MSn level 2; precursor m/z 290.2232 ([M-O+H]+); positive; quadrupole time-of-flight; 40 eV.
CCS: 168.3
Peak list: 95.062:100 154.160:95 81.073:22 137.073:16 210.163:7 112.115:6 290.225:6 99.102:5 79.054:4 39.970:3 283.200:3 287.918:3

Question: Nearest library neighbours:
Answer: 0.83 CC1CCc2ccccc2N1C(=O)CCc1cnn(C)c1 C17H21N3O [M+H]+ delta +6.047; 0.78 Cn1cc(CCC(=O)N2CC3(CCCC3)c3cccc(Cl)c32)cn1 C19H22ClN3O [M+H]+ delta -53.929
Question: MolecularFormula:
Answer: C17H27N3O2
Question: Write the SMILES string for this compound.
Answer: Cn1nccc1C1CCCCN1C(=O)COC1CCCCC1
Question: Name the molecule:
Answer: 2-(cyclohexyloxy)-1-[2-(1-methyl-1H-pyrazol-5-yl)piperidin-1-yl]ethan-1-one
